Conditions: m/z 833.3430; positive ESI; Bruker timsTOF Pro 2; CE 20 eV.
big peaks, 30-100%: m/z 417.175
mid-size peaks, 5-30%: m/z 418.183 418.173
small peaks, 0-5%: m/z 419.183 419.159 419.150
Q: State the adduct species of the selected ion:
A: [2M+H]+
Q: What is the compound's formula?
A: C24H24N4OS
Q: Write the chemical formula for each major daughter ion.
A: 417.175 C24H25N4OS+
Q: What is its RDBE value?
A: 15
